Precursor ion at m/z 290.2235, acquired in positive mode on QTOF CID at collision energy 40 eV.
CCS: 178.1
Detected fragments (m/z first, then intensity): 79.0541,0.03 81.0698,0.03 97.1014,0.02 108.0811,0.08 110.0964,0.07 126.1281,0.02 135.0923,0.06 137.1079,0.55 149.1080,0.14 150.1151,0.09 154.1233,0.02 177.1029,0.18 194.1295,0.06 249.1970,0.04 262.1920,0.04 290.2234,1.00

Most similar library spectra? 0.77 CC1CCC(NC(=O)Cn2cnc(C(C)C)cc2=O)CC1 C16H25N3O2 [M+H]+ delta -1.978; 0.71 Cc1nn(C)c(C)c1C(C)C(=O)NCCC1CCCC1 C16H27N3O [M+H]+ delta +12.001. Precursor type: [M+H]+. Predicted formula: C17H27N3O. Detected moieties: amide; imidazole. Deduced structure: Cc1nc2c(n1CC(=O)NCC1CCCCC1)CCCC2. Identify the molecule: N-(cyclohexylmethyl)-2-(2-methyl-4,5,6,7-tetrahydro-1H-1,3-benzodiazol-1-yl)acetamide.
